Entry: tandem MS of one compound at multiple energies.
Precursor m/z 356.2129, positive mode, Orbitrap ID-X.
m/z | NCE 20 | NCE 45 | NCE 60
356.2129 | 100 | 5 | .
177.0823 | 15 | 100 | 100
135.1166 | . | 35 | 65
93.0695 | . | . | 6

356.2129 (C21H27FN3O+) dominates at low energy and 177.0823 (C10H10FN2+) at high energy.
1. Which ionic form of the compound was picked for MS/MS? [M+H]+
2. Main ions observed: 177.0823 C10H10FN2+; 135.1166 C10H15+
3. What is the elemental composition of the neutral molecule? C21H26FN3O
4. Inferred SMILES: Cn1c(CCNC(=O)C23CC4CC(CC(C4)C2)C3)nc2ccc(F)cc21
